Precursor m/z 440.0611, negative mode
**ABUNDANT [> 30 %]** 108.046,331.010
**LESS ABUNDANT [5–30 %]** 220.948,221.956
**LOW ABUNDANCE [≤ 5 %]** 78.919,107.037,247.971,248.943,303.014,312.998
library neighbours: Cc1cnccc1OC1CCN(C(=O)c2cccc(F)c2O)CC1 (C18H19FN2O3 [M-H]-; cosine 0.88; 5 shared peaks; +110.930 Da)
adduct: [M-H]-
formula: C21H20BrN3O3
fragments: 331.010 C15H12BrN2O2-; 221.956 C9H5BrNO-; 220.948 C9H4BrNO-; 108.046 C6H6NO-; 78.919 Br-
groups: amide, benzene ring, pyridine, piperidine, aryl bromide
smiles: Cc1ccc(OC2CCN(C(=O)c3c(O)cnc4c(Br)cccc34)CC2)nc1
name: 8-bromo-4-{4-[(5-methylpyridin-2-yl)oxy]piperidine-1-carbonyl}quinolin-3-ol
instrument: Bruker timsTOF Pro 2
collision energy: 40 eV
ccs: 206.2
